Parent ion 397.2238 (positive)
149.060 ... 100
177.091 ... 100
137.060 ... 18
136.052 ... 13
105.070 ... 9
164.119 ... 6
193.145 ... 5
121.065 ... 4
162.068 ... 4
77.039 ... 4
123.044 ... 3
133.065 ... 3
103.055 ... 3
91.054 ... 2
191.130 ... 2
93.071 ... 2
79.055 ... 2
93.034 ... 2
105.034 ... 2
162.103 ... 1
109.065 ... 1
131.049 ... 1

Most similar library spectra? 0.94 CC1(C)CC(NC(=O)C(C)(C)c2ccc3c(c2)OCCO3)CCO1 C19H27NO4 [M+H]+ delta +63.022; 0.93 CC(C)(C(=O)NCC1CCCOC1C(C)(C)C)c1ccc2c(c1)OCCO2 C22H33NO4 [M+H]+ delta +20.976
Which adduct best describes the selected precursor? [M+H]+
Formula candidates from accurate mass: C22H28N4O3 (+1.0 ppm), C14H32N6O5S (+2.6 ppm), C17H34F2N4S2 (-7.0 ppm); 62 CHNOPSFCl formulas within 10 ppm
Write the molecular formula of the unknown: C22H28N4O3
Top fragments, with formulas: 177.091 C11H13O2+; 149.060 C9H9O2+; 137.060 C8H9O2+
Characteristic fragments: 77.039 = phenyl
Structure, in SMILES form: CC(C)(C(=O)N1CCCC(c2n[nH]c(C3CC3)n2)C1)c1ccc2c(c1)OCCO2
Instrument: Bruker timsTOF Pro 2
Collision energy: 60 eV
CCS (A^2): 190.9
